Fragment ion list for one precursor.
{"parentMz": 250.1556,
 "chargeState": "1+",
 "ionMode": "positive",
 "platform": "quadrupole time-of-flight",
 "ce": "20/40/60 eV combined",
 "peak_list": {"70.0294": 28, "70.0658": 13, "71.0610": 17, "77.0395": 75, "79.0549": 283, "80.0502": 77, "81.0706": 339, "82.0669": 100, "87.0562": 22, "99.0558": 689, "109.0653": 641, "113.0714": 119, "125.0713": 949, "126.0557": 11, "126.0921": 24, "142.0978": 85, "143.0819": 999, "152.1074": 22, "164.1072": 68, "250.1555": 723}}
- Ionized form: [M+H]+
- What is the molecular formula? C13H19N3O2
- Deduced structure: O=C(C1C2CCCC21)N1CC(N2CCNC2=O)C1
